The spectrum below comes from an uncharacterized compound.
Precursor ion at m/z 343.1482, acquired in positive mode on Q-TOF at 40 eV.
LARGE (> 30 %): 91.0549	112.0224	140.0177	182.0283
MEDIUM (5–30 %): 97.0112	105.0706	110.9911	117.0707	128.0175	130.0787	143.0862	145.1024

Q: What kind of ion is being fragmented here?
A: [M+H]+
Q: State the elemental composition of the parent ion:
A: C19H23N2O2S+
Q: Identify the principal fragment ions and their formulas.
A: 182.0283 C8H8NO2S+; 145.1024 C11H13+; 140.0177 C6H6NOS+; 112.0224 C5H6NS+; 91.0549 C7H7+
Q: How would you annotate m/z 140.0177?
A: C6H6NOS+
Q: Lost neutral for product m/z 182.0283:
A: C11H15N
Q: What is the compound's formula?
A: C19H22N2O2S
Q: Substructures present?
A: amide; benzene ring; thiophene
Q: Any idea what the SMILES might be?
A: CC(=O)NCc1ccc(C(=O)NC(Cc2ccccc2)C2CC2)s1
Q: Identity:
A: N-(1-cyclopropyl-2-phenylethyl)-5-(acetamidomethyl)thiophene-2-carboxamide
